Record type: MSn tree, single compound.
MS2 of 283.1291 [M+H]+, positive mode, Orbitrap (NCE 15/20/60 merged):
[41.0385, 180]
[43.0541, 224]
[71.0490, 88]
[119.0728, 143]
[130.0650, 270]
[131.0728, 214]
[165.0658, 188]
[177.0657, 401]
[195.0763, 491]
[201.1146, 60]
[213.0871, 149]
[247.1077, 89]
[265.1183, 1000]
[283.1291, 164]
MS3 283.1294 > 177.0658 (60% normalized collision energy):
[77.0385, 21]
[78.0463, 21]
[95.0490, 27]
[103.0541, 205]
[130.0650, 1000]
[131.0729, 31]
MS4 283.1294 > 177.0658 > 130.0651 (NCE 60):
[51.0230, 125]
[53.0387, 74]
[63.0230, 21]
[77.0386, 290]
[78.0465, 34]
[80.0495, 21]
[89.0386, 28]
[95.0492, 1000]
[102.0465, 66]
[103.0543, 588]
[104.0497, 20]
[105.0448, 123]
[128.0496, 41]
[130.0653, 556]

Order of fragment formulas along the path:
C13H19N2O5+ -(C4H10O3)-> C9H9N2O2+ -(HNO2)-> C9H8N+
Question: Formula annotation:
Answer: C13H18N2O5
Question: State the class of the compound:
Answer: Benzene and substituted derivatives
Question: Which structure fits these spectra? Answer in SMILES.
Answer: CC(C)C(=O)NC(CO)C(O)c1ccc([N+](=O)[O-])cc1
Question: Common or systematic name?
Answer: Corynecin III
